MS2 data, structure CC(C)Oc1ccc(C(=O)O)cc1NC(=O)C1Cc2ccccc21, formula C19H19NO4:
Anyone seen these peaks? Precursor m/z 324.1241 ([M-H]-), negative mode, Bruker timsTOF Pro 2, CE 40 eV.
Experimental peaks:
strong (>30%): 107.0385 131.0500 134.0237 144.0451 208.0771 234.0553 236.0706 237.0793
medium (5-30%): 118.0283 130.0415 193.0649 218.0602
